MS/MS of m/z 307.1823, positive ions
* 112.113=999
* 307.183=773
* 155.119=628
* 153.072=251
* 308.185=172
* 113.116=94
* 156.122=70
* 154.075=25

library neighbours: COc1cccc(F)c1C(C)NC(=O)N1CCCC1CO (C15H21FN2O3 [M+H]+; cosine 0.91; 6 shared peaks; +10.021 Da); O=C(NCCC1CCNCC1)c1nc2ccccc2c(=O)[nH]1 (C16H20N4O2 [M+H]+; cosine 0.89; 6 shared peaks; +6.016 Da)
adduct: [M+H-H2O]+
formula: C17H25FN2O3
smiles: COc1cc(C(C)NC(=O)N2CCCC2C(C)(C)O)ccc1F
instrument: Bruker timsTOF Pro 2
collision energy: 20 eV
ccs: 173.3
